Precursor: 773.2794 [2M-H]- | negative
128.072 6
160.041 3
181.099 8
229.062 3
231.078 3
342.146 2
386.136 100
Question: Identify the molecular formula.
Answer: C19H21N3O6
Question: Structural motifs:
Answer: carboxylic acid, amide, imide, benzene ring, piperidine
Question: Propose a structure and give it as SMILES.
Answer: CN(CC(=O)N1CCCC(C(=O)O)C1)C(=O)c1ccc2c(c1)C(=O)N(C)C2=O
Question: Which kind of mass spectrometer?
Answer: Bruker timsTOF Pro 2
Question: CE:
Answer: 20/40/60 eV combined
Question: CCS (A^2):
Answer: 257.5
